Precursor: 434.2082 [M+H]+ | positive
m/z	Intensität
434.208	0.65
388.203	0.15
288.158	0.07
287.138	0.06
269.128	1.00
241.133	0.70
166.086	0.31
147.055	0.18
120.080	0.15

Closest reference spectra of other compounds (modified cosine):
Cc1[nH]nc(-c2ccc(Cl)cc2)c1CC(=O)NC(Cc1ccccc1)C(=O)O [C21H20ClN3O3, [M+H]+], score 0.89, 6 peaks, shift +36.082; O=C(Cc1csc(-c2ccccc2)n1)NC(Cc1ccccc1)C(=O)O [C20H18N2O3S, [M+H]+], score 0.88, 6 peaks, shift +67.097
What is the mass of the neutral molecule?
433.2002
Elemental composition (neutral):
C25H27N3O4
Interpreted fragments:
388.203 C24H26N3O2+, 288.158 C17H22NO3+, 269.128 C16H17N2O2+, 241.133 C15H17N2O+, 166.086 C9H12NO2+, 147.055 C8H7N2O+, 120.080 C8H10N+
Class-specific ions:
120.080 = phenylalanine immonium
What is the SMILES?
O=C(NC(Cc1ccccc1)C(=O)O)C1CCC(Cn2cnc3ccccc3c2=O)CC1
Instrument:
Orbitrap ID-X
Which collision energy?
NCE 20
